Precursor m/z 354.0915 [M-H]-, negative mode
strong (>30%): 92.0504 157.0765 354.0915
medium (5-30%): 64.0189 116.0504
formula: C18H17N3O3S
groups: amide; sulfonamide; benzene ring; pyrazole
smiles: Cc1ccc(S(=O)(=O)NC(=O)c2cc(C)n(-c3ccccc3)n2)cc1
instrument: Orbitrap ID-X
collision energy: NCE 20/45/60 merged
